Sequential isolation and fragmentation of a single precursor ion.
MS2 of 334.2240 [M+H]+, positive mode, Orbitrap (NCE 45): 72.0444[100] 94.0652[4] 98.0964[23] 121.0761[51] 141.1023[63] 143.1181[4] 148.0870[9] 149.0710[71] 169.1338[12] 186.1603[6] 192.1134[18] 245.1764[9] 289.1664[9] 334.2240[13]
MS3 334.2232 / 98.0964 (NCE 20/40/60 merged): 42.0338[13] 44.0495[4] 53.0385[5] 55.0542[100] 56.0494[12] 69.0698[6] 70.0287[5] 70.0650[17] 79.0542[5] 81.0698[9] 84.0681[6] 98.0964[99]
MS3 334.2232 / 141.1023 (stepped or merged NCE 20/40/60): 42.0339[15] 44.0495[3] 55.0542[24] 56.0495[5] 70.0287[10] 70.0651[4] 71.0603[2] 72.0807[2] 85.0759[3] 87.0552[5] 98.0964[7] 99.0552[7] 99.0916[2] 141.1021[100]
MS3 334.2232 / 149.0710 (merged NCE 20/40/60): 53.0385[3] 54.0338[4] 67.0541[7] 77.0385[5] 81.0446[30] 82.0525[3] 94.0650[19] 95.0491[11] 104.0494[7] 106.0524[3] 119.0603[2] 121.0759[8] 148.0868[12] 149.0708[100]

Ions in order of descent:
C17H28N5O2+, minus C11H16N4O2 gives C6H12N+
C17H28N5O2+, minus C10H15N3O gives C7H13N2O+
C17H28N5O2+, minus C9H19N3O gives C8H9N2O+
Question: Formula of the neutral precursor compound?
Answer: C17H27N5O2
Question: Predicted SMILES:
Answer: C(=O)(N(C)C)N1CCN(C(=O)C2CCn3cncc3C2)C(C)(C)C1
